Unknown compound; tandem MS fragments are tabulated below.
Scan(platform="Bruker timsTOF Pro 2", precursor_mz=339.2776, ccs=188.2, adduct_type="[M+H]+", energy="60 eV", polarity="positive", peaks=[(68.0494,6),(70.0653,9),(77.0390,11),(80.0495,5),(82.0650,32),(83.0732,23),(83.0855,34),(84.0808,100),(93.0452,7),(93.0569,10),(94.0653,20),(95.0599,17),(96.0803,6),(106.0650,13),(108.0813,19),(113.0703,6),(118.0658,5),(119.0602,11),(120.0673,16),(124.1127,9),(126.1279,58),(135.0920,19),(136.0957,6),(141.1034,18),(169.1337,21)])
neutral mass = 338.2682
precursor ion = C18H35N4O2+
fragments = 169.1337 C9H17N2O+; 135.0920 C8H11N2+; 126.1279 C8H16N+; 94.0653 C6H8N+; 84.0808 C5H10N+; 83.0855 C6H11+; 83.0732 C5H9N+; 82.0650 C5H8N+
diagnostic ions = 84.0808 = tetrahydropyridinium (piperidine type)
formula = C18H34N4O2
rdbe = 4
groups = amide; tertiary amine; piperidine; pyrrolidine
smiles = CCN(CC)C1CCN(C(=O)C(=O)NC2CCN(C)CC2(C)C)C1
